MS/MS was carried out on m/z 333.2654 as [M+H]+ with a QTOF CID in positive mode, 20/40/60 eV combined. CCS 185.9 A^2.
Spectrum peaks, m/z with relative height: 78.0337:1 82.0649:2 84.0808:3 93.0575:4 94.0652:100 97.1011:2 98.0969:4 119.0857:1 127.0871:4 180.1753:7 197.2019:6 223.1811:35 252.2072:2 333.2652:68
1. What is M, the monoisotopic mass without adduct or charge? 332.2576
2. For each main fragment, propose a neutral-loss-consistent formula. 223.1811 C13H23N2O+, 197.2019 C12H25N2+, 180.1753 C12H22N+, 127.0871 C6H11N2O+, 98.0969 C6H12N+, 94.0652 C6H8N+, 93.0575 C6H7N+
3. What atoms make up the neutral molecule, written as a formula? C19H32N4O
4. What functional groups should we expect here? tertiary amine, urea, piperidine
5. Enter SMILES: C1CC(NC(=O)NCc2cccn2C)CCN1CC1CCCCC1
